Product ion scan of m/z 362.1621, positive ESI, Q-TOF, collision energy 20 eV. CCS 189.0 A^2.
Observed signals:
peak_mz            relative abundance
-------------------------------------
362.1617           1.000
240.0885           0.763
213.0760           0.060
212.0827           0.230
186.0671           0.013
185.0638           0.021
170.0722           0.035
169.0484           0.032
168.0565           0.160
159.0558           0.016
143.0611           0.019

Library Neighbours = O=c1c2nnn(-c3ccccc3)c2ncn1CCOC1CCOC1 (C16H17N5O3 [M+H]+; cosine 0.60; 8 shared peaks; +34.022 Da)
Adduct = [M+H]+
Formula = C20H19N5O2
Precursor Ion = C20H20N5O2+
Rdbe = 14
Smiles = Cc1cccc(C)c1OCCn1cnc2c(nnn2-c2ccccc2)c1=O
